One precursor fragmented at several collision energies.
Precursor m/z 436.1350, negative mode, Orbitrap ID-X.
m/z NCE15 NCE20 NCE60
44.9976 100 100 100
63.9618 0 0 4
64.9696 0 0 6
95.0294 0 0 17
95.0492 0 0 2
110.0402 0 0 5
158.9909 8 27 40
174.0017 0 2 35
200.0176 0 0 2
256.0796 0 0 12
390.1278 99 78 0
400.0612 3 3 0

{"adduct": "[M+HCOO]-", "fragments": "390.1278 C19H21FN3O3S-", "formula": "C19H22FN3O3S", "smiles": "O=C(CC1CCCCN1S(=O)(=O)c1ccc(F)cc1)NCc1cccnc1"}
